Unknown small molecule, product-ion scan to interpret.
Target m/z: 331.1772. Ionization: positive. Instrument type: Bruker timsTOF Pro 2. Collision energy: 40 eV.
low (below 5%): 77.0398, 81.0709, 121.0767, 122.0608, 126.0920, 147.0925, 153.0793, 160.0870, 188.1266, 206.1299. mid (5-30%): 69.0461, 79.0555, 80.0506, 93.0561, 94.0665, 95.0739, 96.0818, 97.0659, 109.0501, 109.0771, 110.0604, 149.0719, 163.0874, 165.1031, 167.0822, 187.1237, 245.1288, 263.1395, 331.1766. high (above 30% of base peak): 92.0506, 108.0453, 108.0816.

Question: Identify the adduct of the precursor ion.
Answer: [M+H]+
Question: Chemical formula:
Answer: C17H22N4O3
Question: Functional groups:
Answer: amide, alcohol, pyridine, imidazole
Question: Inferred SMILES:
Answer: O=C(COCc1ccncc1)NC1CC(Cn2ccnc2)CC1O
